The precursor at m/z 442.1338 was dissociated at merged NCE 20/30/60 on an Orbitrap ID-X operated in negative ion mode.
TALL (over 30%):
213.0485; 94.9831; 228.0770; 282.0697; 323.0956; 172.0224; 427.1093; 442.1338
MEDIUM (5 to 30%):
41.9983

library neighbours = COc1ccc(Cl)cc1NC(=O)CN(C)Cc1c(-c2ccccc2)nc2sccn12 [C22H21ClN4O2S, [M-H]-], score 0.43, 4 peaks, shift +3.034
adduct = [M-H]-
formula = C24H21N5O2S
precursor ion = C24H20N5O2S-
fragments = 427.1093 C23H17N5O2S-, 228.0770 C12H10N3O2-, 213.0485 C12H9N2S-, 41.9983 CNO-
diagnostic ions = 41.9983 = cyanate
smiles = Cc1c(NC(=O)c2cc3c(C)nn(-c4ccccc4)c3s2)c(=O)n(-c2ccccc2)n1C
